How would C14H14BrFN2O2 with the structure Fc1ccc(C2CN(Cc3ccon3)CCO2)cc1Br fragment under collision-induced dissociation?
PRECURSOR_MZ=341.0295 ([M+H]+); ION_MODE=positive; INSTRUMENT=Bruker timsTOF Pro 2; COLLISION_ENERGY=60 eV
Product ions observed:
148.0563 100
122.0528 14
108.0372 13
186.9556 13
225.9672 9
229.9801 7
162.0714 6
147.0487 5
227.9826 5
135.0483 5
94.0660 5
134.0529 4
120.0366 4
133.0452 4
Ion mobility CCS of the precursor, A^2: 171.0
